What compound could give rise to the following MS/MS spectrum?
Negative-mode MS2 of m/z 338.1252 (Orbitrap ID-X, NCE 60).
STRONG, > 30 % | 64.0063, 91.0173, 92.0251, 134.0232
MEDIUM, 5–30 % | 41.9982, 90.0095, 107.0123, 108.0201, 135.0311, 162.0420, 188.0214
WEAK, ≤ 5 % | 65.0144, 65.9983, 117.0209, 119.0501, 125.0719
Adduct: [M-H]-
Formula: C17H17N5O3
Groups: amide, ketone, benzene ring
Smiles: CCOc1nccn2c(CNC(=O)c3ccc(C(C)=O)cc3)nnc12
